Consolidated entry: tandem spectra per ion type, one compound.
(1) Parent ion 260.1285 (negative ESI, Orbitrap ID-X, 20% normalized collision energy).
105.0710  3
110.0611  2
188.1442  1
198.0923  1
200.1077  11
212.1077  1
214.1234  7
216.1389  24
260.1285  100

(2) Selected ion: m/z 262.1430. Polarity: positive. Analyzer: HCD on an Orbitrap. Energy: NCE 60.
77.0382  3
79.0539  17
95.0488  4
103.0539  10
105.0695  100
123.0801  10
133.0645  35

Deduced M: 261.1358 from 260.1285 as [M-H]-, 261.1357 from 262.1430 as [M+H]+.
Q: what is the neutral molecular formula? C15H19NO3. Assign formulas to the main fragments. from the [M-H]- precursor, 216.1389 C14H18NO-; 214.1234 C14H16NO-; 200.1077 C13H14NO-; 105.0710 C8H9-. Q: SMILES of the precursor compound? Cc1cccc(C(=O)N2CCCCC2C(=O)O)c1C. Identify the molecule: 1-(2,3-DIMETHYLBENZOYL)PIPERIDINE-2-CARBOXYLIC ACID.
